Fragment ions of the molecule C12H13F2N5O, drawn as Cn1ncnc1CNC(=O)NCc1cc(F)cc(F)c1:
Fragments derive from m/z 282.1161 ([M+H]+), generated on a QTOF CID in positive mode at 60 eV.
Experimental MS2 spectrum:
m/z	relative abundance	Ion
127.0359	0.402	C7H5F2+
113.0825	0.021	C4H9N4+
107.0295	0.085	C7H4F+
101.0198	0.123
96.0559	0.953	C4H6N3+
84.0560	1.000	C3H6N3+
69.0448	0.034	C3H5N2+
Collision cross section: 163.9
